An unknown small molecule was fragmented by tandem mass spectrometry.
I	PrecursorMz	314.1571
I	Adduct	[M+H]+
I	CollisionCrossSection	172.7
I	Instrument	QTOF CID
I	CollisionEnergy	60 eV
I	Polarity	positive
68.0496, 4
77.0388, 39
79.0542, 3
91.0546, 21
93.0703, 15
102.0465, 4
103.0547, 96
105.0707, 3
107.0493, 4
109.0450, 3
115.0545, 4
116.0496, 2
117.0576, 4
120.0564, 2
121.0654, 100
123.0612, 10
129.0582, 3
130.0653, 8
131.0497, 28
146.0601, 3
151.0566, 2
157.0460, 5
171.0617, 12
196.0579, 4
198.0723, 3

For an [M+H]+ ion, the uncharged species has mass 314.1571 - 1.0073 = 313.1498 Da.
Of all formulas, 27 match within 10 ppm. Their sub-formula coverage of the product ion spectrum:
C11H19N7O4 -0.1 ppm, 99%
C16H21F2NO3 +2.8 ppm, 100%
C12H20FN7S +4.2 ppm, 95%
C19H20FNO2 +6.4 ppm, 100%
Fragment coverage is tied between C16H21F2NO3 and C19H20FNO2; the assignment is C16H21F2NO3 (+2.8 ppm, RDBE 6).
Consistent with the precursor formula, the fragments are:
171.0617 C9H9F2O+, loss of C7H13NO2
131.0497 C9H7O+, loss of C7H15F2NO2
130.0653 C9H8N+, loss of C7H14F2O3
103.0547 C8H7+, loss of C8H15F2NO3
93.0703 C7H9+, loss of C9H13F2NO3
91.0546 C7H7+, loss of C9H15F2NO3; benzyl/tropylium
77.0388 C6H5+, loss of C10H17F2NO3; phenyl
Rough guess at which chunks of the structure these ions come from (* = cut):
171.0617 *CC(*)c1cccc(OC(F)F)c1
77.0388 *c1cccc(*)c1
Final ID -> N1(CC2CCOC2)CCOC(c2cccc(OC(F)F)c2)C1 | C16H21F2NO3
